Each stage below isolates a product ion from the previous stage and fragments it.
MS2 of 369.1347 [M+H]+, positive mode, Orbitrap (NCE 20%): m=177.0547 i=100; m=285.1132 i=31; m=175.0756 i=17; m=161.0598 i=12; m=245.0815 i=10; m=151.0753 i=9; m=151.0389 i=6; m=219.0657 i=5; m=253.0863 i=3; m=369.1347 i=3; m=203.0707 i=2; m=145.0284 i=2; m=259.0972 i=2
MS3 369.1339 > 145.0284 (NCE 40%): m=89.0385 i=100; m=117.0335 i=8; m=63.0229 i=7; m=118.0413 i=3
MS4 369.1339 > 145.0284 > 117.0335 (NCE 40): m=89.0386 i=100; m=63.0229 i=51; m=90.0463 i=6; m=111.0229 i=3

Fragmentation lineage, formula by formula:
C21H21O6+ -(C12H16O4)-> C9H5O2+ -(CO)-> C8H5O+
Determine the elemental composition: C21H20O6
Which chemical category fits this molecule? Diarylheptanoids / Linear diarylheptanoids
Pathway, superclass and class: Shikimates and Phenylpropanoids > Diarylheptanoids > Linear diarylheptanoids
Give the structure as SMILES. c1(C=CC(=O)CC(=O)C=Cc2ccc(O)c(OC)c2)ccc(O)c(OC)c1
So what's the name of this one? curcumin
Which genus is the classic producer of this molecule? Curcuma
